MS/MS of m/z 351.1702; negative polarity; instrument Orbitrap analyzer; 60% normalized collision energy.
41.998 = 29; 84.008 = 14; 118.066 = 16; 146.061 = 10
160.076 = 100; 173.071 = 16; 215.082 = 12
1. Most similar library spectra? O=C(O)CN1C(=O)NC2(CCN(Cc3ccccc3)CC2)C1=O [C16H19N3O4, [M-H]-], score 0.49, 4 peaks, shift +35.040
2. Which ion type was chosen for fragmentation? [M-H]-
3. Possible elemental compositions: C21H27ClF2 (+1.5 ppm), C15H29ClN2O5 (+2.8 ppm), C21H24N2O3 (-3.5 ppm); 25 CHNOPSFCl formulas within 5 ppm
4. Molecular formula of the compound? C21H24N2O3
5. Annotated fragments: 173.071 C10H9N2O-; 160.076 C10H10NO-; 41.998 CNO-
6. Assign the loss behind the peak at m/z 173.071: C11H14O2
7. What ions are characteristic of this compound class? 41.998 = cyanate
8. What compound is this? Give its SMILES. CC(=O)N1CCc2cc(C(=O)NCC(O)c3cc(C)cc(C)c3)ccc21
